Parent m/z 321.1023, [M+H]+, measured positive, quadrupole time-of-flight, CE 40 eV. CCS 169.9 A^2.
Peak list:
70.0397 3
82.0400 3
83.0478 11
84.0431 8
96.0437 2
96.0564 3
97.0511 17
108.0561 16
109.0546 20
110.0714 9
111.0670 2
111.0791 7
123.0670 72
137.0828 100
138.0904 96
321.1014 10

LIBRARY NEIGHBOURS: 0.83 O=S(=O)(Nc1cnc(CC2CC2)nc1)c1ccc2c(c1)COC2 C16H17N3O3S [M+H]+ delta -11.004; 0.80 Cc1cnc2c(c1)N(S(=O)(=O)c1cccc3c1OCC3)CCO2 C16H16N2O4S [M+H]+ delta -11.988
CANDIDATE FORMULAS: C14H16N4O3S (+2.2 ppm), C19H13FN2O2 (-3.4 ppm), C10H16N4O8 (-5.6 ppm), C11H18Cl2N6O (+9.7 ppm); 75 CHNOPSFCl formulas within 10 ppm
FORMULA: C14H16N4O3S
SMILES: CC1CN(S(=O)(=O)c2ccc3c(c2)COC3)c2ncnn2C1
